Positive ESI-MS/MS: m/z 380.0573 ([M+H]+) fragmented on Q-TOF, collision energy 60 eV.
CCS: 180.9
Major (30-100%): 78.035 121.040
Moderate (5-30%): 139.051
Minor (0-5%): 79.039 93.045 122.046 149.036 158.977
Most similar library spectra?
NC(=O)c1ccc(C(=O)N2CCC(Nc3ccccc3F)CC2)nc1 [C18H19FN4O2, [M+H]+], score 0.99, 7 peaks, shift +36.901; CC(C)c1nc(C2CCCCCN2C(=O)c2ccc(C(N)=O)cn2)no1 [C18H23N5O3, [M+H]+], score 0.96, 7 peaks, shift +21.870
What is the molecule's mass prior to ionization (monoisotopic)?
379.0490
Candidate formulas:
C10H19FNO9PS (-0.5 ppm), C17H15Cl2N3O3 (+2.6 ppm), C10H14ClN7O5S (+9.1 ppm); 161 CHNOPSFCl formulas within 10 ppm
What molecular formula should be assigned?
C17H15Cl2N3O3
PRECURSOR_FORMULA:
C17H16Cl2N3O3+
Exercise: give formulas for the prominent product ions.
121.040 C6H5N2O+, 78.035 C5H4N+
Neutral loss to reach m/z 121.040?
C11H11Cl2NO2
Can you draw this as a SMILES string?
NC(=O)c1ccc(C(=O)N2CCC(Oc3ccc(Cl)c(Cl)c3)C2)nc1
